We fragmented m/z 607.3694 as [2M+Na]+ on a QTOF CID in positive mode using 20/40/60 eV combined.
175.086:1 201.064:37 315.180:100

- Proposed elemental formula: C15H24N4O2
- Precursor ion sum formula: C30H48N8NaO4+
- Assigned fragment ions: 315.180 C15H24N4NaO2+; 201.064 C9H10N2NaO2+
- rdbe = 6
- Structure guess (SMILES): Cc1ccc(CNC(=O)NCC2CCCNC2)c(=O)n1C
- Assigned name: 3-[(1,6-dimethyl-2-oxo-1,2-dihydropyridin-3-yl)methyl]-1-[(piperidin-3-yl)methyl]urea
